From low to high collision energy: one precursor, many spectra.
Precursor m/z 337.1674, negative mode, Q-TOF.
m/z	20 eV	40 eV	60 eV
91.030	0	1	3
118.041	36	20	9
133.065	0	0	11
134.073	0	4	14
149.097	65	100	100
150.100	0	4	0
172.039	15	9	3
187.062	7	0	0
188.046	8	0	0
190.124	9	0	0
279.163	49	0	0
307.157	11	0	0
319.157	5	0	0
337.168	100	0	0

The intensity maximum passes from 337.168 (C19H21N4O2-) at low energy to 149.097 (C10H13O-) at high energy.
{"adduct": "[M-H]-", "fragments": "307.157 C18H19N4O-, 279.163 C17H19N4-, 149.097 C10H13O-, 134.073 C7H8N3-, 133.065 C9H9O-, 118.041 C6H4N3-", "formula": "C19H22N4O2", "smiles": "c1(OCC(=O)NCc2nnc3ccccn23)cc(C(C)C)ccc1C", "name": "2-[2-methyl-5-(propan-2-yl)phenoxy]-N-({[1,2,4]triazolo[4,3-a]pyridin-3-yl}methyl)acetamide"}
